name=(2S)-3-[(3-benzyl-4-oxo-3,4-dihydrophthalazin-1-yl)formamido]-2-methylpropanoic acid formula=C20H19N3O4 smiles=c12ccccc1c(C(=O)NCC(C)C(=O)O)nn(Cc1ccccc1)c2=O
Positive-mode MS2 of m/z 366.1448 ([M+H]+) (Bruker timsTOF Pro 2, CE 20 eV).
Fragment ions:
69.0346|5(C4H5O+) 91.0551|13(C7H7+) 263.0818|46(C16H11N2O2+) 281.0929|6 288.0984|2(C14H14N3O4+) 292.1086|100(C17H14N3O2+) 348.1351|37(C20H18N3O3+) 366.1456|41(C20H20N3O4+).
